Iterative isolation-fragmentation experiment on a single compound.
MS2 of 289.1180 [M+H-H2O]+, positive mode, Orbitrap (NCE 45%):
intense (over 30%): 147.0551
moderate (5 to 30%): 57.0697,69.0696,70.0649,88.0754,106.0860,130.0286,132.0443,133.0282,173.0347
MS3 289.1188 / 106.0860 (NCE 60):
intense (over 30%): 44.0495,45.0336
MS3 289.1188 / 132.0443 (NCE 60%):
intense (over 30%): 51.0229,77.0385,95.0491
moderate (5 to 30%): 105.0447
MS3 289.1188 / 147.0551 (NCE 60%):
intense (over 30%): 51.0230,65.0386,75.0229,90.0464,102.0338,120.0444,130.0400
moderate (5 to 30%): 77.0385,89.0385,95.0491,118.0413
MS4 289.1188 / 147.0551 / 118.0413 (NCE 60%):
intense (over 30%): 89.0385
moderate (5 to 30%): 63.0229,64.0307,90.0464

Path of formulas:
C15H17N2O4+, minus C7H11NO3 gives C8H6NO+
C15H17N2O4+, minus C7H10O3 gives C8H7N2O+, minus HN2 gives C8H6O+
{"formula": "C15H18N2O5", "class": "Benzoic acids and derivatives", "smiles": "C(=O)(CCCCCC(=O)O)NN=Cc1ccccc1C(=O)O", "name": "IDE1"}
